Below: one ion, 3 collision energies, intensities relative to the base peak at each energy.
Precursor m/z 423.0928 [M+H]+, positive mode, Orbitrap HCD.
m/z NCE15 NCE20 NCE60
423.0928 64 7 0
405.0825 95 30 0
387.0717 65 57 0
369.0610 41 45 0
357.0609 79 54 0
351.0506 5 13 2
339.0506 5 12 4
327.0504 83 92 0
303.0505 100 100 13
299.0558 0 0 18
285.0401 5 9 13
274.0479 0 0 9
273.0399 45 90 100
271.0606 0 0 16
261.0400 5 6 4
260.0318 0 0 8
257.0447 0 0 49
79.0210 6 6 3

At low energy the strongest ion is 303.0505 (C15H11O7+), but at high energy 273.0399 (C14H9O6+) outgrows it.
Q: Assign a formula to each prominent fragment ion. 405.0825 C19H17O10+; 387.0717 C19H15O9+; 369.0610 C19H13O8+; 357.0609 C18H13O8+; 351.0506 C19H11O7+; 339.0506 C18H11O7+; 327.0504 C17H11O7+; 303.0505 C15H11O7+. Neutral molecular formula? C19H18O11. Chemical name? Mangiferin. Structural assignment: c1(O)cc2oc3cc(O)c(O)cc3c(=O)c2c(O)c1C1OC(CO)C(O)C(O)C1O. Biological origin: Mangifera indica, Salacia reticulata, Hypericum sampsonii, among others.
